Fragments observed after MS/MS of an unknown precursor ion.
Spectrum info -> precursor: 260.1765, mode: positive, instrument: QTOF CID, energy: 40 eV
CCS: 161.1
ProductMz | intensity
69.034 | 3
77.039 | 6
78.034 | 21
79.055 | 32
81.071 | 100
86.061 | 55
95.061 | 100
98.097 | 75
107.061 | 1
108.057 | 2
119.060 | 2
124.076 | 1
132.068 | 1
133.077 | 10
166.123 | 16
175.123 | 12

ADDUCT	[M+H]+
NEUTRAL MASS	259.1685
PRECURSOR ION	C15H22N3O+
FORMULA	C15H21N3O
GROUPS	amide, aniline nitrogen, pyridine
SMILES	O=C(NC1CCC(Nc2ccccn2)CC1)C1CC1
